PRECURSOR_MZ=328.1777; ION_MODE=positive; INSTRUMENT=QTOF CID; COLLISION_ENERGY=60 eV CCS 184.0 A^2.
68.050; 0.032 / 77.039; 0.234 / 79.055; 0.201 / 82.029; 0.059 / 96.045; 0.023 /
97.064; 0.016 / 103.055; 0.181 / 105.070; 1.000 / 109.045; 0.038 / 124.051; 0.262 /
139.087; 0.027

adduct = [M+H]+
neutral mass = 327.1695
candidate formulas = C12H24F3N5S (-0.1 ppm), C14H22FN5O3 (-0.7 ppm), C17H21N5O2 (+2.7 ppm), C14H25N5O2S (-7.6 ppm); 30 CHNOPSFCl formulas within 10 ppm
formula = C17H21N5O2
smiles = Cc1ccc(CN2CCC(NC(=O)Cc3cnnn3C)C2=O)cc1
